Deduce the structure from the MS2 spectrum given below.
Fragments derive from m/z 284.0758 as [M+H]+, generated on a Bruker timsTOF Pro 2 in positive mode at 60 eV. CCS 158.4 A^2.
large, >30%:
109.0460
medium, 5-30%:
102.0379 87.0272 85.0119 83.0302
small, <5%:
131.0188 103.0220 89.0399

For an [M+H]+ ion, the uncharged species has mass 284.0758 - 1.0073 = 283.0685 Da.
We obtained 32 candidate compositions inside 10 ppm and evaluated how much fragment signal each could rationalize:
C10H15F2NO4S -1.6 ppm, 100%
C13H14FNO3S +2.4 ppm, 100%
C11H11F2N5S -6.4 ppm, 100%
C8H14F5NO2S +7.0 ppm, 100%
Spectrum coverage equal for C13H14FNO3S and C11H11F2N5S. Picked C13H14FNO3S, +2.4 ppm, RDBE 7.
Assign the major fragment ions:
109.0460 C7H6F+, loss of C6H9NO3S; fluorobenzyl
102.0379 C4H8NS+, loss of C9H7FO3
87.0272 C4H7S+, loss of C9H8FNO3
Give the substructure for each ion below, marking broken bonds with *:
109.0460 *Cc1ccc(F)cc1
102.0379 *NC1(*)CCSC1
87.0272 *C1(*)CCSC1
So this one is 3-[2-(4-fluorophenyl)acetamido]thiolane-3-carboxylic acid, C13H14FNO3S, with SMILES O=C(Cc1ccc(F)cc1)NC1(C(=O)O)CCSC1.
